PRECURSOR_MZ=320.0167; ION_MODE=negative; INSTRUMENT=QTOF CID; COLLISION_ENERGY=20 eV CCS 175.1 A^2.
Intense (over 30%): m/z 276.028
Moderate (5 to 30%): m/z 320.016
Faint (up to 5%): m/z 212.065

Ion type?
[M-H]-
Monoisotopic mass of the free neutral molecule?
321.0238
Possible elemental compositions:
C12H13ClFNO4S (+0.6 ppm), C11H13FNO5PS (+1.1 ppm), C11H5F2N7OS (-1.4 ppm), C10H12FN3O4S2 (-4.2 ppm), C10H4FN7O5 (-5.7 ppm); 85 CHNOPSFCl formulas within 10 ppm
Molecular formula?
C12H13ClFNO4S
Putative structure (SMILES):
O=C(O)C1CCCN(S(=O)(=O)c2cc(F)cc(Cl)c2)C1
Identified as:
(3S)-1-(3-chloro-5-fluorobenzenesulfonyl)piperidine-3-carboxylic acid
